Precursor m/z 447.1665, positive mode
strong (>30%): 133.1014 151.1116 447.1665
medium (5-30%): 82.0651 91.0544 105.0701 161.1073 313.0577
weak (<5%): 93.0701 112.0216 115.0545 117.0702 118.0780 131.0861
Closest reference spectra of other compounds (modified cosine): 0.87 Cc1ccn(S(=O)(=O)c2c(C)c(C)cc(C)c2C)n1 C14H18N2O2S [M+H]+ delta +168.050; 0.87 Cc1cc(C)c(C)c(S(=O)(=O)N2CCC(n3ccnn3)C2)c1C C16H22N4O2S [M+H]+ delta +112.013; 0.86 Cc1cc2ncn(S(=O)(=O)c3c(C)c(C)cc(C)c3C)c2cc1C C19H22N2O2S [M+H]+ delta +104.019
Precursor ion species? [M+H]+
Candidate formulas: C18H27ClF4N2O4 (-0.7 ppm), C19H25F3N4O3S (-1.6 ppm), C10H27F4N8O3PS (-1.9 ppm), C26H32Cl2S (-2.1 ppm), C14H23FN10O4S (-3.6 ppm); 118 CHNOPSFCl formulas within 5 ppm
Which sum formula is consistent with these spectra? C19H25F3N4O3S
Precursor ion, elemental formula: C19H26F3N4O3S+
Main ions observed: 313.0577 C9H12F3N4O3S+, 133.1014 C10H13+, 131.0861 C10H11+, 82.0651 C5H8N+
Elucidated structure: Cc1cc(C)c(C)c(S(=O)(=O)N2CCC(n3nc(C(F)(F)F)n(C)c3=O)CC2)c1C
MS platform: Orbitrap ID-X
Which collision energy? merged NCE 20/30/60
